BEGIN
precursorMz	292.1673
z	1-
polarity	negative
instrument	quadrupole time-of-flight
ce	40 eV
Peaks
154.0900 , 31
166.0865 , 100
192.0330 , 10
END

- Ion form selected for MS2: [M-H]-
- Elemental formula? C15H23N3O3
- Anyone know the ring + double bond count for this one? 6
- Structure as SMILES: CCCCc1noc(CN2CC3CCCC3(C(=O)O)C2)n1
